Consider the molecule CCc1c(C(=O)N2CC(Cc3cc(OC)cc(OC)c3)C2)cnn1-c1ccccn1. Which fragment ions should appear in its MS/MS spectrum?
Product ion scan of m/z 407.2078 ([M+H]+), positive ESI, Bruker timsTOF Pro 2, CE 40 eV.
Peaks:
above 30% of base peak:
200.083 [C11H10N3O+]
5-30%:
145.077 172.088 [C10H10N3+]
below 5%:
155.061 [C10H7N2+] 173.078
